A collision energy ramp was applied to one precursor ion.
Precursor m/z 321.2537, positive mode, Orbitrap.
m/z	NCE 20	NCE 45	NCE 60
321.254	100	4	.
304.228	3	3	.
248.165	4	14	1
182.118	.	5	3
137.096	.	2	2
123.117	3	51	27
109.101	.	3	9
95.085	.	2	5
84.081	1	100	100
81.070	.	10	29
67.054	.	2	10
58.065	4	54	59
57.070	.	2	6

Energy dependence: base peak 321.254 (C19H33N2O2+) at low CE -> 84.081 (C5H10N+) at high CE.
Precursor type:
[M+H]+
Key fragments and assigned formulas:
248.165 C15H22NO2+; 123.117 C9H15+; 84.081 C5H10N+; 81.070 C6H9+; 67.054 C5H7+; 58.065 C3H8N+
Molecular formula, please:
C19H32N2O2
Known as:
9-oxo-N-(2,2,6,6-tetramethyl-4-piperidinyl)bicyclo[3.3.1]nonane-3-carboxamide
SMILES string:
CC1(C)CC(NC(=O)C2CC3CCCC(C2)C3=O)CC(C)(C)N1
